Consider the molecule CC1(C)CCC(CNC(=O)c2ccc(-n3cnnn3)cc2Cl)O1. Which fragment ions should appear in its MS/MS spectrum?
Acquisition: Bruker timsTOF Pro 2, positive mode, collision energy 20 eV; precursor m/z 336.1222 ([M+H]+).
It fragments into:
data = {67.053: 11, 95.088: 16, 130.125: 17, 178.996: 18, 179.001: 100, 196.028: 14}
Collision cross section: 181.7
